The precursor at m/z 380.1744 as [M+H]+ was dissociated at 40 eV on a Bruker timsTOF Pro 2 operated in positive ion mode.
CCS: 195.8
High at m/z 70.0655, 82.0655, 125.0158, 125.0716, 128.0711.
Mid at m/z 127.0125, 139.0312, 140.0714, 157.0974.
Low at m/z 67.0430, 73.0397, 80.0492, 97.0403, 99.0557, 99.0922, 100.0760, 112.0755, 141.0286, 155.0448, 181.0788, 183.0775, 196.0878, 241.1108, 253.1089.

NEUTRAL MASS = 379.1663
PRECURSOR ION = C19H27ClN3O3+
FORMULA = C19H26ClN3O3
GROUPS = lactam, urea, benzene ring, piperidine, aryl chloride
SMILES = CC(C)C(CNC(=O)N1CCC2(CC1)NC(=O)CO2)c1ccc(Cl)cc1
